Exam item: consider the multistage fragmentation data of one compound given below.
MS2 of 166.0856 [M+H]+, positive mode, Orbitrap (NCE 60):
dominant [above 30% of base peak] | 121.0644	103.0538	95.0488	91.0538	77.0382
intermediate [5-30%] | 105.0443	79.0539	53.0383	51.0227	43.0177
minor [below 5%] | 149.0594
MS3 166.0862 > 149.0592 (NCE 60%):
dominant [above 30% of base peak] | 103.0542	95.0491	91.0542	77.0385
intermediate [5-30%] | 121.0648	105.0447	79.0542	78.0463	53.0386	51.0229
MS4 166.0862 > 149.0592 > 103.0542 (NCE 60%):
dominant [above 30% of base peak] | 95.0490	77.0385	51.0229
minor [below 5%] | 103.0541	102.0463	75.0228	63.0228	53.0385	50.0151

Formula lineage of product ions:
C9H12NO2+ -(H3N)-> C9H9O2+ -(CH2O2)-> C8H7+
Q: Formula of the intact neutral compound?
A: C9H11NO2
Q: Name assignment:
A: 3-(aminomethyl)-4-methylbenzoic acid
Q: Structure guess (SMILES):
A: Cc1ccc(C(=O)O)cc1CN
